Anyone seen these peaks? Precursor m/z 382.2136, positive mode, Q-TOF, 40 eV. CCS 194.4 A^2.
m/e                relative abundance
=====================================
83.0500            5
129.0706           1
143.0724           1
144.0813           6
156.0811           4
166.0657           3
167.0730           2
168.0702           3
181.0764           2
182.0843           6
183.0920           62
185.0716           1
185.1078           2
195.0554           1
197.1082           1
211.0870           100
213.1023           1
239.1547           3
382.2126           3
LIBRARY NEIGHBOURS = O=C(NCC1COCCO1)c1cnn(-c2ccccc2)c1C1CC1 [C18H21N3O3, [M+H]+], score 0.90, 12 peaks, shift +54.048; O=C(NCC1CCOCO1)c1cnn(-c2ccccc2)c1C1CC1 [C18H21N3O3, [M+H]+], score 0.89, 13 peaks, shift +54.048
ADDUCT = [M+H]+
CANDIDATE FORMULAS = C22H27N3O3 (+2.8 ppm), C12H25F2N9O3 (+3.9 ppm), C12H31N9OS2 (-7.8 ppm); 49 CHNOPSFCl formulas within 10 ppm
FORMULA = C22H27N3O3
NAME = 9-(5-cyclopropyl-1-phenyl-1H-pyrazole-4-carbonyl)-7,7-dimethyl-2,6-dioxa-9-azaspiro[4.5]decane
SMILES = CC1(C)CN(C(=O)c2cnn(-c3ccccc3)c2C2CC2)CC2(CCOC2)O1
